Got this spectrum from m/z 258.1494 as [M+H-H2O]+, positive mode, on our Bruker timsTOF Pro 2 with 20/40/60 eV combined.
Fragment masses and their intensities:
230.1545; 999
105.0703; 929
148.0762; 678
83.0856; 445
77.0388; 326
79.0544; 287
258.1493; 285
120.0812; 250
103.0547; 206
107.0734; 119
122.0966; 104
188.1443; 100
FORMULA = C16H21NO3
SMILES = Cc1cccc(NC(=O)CC2(C(=O)O)CCCC2)c1C
NAME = 1-{[(2,3-dimethylphenyl)carbamoyl]methyl}cyclopentane-1-carboxylic acid
